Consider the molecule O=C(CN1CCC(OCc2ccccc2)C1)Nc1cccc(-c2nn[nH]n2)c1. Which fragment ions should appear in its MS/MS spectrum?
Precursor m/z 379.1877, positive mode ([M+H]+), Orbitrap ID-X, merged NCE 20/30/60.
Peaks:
**abundant (30-100%)** 91.0539 [C7H7+]	100.0755 [C5H10NO+]	190.1226 [C12H16NO+]
**less abundant (5-30%)** 80.0492 [C5H6N+]	82.0648 [C5H8N+]	84.0805 [C5H10N+]	98.0598 [C5H8NO+]	243.1243	259.1191	334.1556	351.1814	379.1878 [C20H23N6O2+]
